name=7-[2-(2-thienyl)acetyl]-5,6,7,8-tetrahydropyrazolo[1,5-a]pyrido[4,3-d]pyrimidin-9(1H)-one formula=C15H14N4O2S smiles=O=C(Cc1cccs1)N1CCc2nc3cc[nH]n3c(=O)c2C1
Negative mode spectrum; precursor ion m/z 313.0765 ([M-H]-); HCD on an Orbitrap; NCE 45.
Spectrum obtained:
41.9980 27 CNO-
140.0168 2 C6H6NOS-
160.0507 100 C8H6N3O-
162.0663 8 C8H8N3O-
189.0771 22 C9H9N4O-
313.0754 6 C15H13N4O2S-
